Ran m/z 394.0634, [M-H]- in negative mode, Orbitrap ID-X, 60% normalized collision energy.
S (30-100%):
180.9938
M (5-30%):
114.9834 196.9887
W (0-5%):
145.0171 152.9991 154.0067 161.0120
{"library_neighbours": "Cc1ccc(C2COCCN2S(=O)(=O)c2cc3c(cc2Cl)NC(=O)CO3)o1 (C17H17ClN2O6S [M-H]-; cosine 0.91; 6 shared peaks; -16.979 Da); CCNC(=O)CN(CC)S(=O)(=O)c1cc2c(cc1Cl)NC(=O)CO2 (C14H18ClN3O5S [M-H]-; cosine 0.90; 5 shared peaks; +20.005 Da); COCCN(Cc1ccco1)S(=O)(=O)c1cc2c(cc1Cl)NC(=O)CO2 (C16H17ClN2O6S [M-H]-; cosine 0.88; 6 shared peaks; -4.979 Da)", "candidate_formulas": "C17H18ClN3O4S (+0.1 ppm), C14H20F2N3O2PS2 (+1.0 ppm), C13H22ClF3NO3PS (+2.1 ppm), C20H11F2N3O4 (-2.7 ppm), C12H18ClF4N3O3S (+3.3 ppm); 93 CHNOPSFCl formulas within 5 ppm", "formula": "C17H18ClN3O4S", "fragments": "180.9938 C8H4ClNO2-, 154.0067 C7H5ClNO-", "groups": "lactam, sulfonamide, benzene ring, pyridine, aryl chloride", "smiles": "CC(C)N(Cc1ccccn1)S(=O)(=O)c1cc2c(cc1Cl)NC(=O)CO2"}
